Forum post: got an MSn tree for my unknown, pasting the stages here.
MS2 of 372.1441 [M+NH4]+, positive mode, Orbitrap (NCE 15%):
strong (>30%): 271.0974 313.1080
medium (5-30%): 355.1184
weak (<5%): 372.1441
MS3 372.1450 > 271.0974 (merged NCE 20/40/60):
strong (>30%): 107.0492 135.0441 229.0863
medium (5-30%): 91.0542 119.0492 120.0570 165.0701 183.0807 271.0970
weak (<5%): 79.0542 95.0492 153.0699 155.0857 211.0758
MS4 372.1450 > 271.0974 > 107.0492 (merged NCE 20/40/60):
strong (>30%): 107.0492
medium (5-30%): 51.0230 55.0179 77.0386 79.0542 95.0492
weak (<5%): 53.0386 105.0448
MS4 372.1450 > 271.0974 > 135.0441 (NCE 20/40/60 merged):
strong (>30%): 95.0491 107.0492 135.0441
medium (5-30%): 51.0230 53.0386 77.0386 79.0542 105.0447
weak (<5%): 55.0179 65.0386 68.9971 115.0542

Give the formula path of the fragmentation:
C20H22NO6+ -(C4H7NO2)-> C16H15O4+ -(C9H8O3)-> C7H7O+
C20H22NO6+ -(C4H7NO2)-> C16H15O4+ -(C8H8O2)-> C8H7O2+
Molecular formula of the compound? C20H18O6
Class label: Phenylpropanoids and polyketides > Stilbenes
Connectivity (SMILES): O(C(C)=O)c1cc(C=Cc2ccc(OC(C)=O)cc2)cc(OC(C)=O)c1
Chemical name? triacetylresveratrol
